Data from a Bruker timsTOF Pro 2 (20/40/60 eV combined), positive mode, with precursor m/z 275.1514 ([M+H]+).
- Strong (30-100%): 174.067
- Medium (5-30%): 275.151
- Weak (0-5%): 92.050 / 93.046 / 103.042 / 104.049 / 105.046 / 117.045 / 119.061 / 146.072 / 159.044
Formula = C14H18N4O2
Fragments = 174.067 C9H8N3O+, 92.050 C6H6N+
Smiles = Cn1ncc(C(=O)NCC2CCOC2)c1-n1cccc1
